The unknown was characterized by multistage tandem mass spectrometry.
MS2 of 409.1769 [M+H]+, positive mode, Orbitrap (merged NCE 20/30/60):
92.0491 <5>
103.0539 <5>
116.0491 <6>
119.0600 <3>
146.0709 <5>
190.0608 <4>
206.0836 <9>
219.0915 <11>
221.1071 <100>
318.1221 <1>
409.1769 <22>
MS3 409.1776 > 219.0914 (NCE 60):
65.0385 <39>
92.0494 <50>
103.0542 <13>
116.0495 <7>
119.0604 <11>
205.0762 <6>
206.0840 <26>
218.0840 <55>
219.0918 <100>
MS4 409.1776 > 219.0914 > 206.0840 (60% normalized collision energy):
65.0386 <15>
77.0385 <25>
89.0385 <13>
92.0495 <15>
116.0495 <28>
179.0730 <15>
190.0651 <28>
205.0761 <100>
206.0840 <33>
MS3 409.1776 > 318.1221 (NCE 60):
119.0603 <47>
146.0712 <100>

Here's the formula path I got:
C24H21N6O+ -(C9H10N4O)-> C15H11N2+ -(CH)-> C14H10N2+
C24H21N6O+ -(C7H7)-> C17H14N6O+
1. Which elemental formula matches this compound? C24H20N6O
2. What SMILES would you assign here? O=C(NC(Cc1ccccc1)c1nc2ccccc2[nH]1)c1cc(-c2ccccn2)n[nH]1
